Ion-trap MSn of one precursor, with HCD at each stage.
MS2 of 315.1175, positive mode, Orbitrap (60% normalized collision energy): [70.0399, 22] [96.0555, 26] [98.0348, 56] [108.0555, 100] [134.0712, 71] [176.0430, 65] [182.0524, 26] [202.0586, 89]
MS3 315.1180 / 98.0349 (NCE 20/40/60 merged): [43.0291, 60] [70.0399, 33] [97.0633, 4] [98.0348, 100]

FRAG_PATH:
C12H14F3N6O+, minus C9H10F3N3 gives C3H4N3O+
Question: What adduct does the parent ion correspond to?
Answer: [M+H]+
Question: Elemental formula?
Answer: C12H13F3N6O
Question: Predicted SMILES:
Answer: FC(F)(F)c1ccnc(NCC2CCC(c3ncn[nH]3)O2)n1
Question: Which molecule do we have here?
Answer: N-{[(2R,5S)-5-(1H-1,2,4-triazol-5-yl)oxolan-2-yl]methyl}-4-(trifluoromethyl)pyrimidin-2-amine
